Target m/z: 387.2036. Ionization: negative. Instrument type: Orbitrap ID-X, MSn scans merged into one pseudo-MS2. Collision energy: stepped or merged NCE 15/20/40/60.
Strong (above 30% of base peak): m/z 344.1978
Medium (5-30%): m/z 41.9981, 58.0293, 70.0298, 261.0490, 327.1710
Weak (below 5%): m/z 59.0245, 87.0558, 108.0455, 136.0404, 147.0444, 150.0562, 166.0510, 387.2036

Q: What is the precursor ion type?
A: [M-H]-
Q: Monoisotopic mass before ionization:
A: 388.2111
Q: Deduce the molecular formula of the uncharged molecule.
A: C20H28N4O4
Q: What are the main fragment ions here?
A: 344.1978 C19H26N3O3-, 327.1710 C19H23N2O3-, 70.0298 C3H4NO-, 58.0293 C2H4NO-, 41.9981 CNO-
Q: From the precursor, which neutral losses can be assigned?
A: CHNO (isocyanic acid) to 344.1978
Q: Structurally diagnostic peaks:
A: 41.9981 = cyanate
Q: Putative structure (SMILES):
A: COc1cc(C)ccc1C(=O)N1CCC2(NC(=O)CCNC(N)=O)CCCC12
